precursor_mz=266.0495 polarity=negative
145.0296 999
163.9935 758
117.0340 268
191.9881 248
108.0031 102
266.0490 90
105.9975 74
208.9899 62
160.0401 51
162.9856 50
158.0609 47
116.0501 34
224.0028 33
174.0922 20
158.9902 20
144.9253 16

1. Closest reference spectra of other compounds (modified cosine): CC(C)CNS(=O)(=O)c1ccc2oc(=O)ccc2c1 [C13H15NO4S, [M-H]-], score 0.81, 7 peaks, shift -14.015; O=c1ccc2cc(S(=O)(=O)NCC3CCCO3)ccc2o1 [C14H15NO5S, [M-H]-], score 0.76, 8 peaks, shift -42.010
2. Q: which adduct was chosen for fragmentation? [M-H]-
3. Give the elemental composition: C12H13NO4S
4. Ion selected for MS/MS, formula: C12H12NO4S-
5. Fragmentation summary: 163.9935 C8H4O2S-, 145.0296 C9H5O2-, 117.0340 C8H5O-
6. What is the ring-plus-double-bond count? 7
7. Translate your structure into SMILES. CC(C)NS(=O)(=O)c1ccc2oc(=O)ccc2c1
8. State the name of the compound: 2-oxo-N-(propan-2-yl)-2H-chromene-6-sulfonamide
9. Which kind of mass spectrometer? Bruker timsTOF Pro 2
10. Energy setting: 40 eV
11. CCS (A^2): 164.9
